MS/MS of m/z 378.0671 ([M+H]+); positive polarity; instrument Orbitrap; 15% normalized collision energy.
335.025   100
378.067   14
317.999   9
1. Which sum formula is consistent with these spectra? C17H16ClN3O3S
2. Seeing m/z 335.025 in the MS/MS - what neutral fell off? C2H5N
3. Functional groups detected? lactam, tertiary amine, benzene ring, thiophene, aryl chloride
4. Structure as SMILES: CN1CCc2c(sc3c2C(=O)NC(c2cc4c(cc2Cl)OCO4)N3)C1
